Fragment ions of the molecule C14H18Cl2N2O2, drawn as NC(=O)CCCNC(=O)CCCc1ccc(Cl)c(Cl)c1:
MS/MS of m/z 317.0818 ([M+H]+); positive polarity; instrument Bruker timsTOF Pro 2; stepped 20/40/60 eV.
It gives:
strong (>30%): 86.0603 [C4H8NO+]
medium (5-30%): 158.9766 [C7H5Cl2+] 215.0028 [C10H9Cl2O+] 85.0762 [C4H9N2+] 162.0232 [C10H7Cl+]
weak (<5%): 123.0001 [C7H4Cl+]
CCS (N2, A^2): 164.3
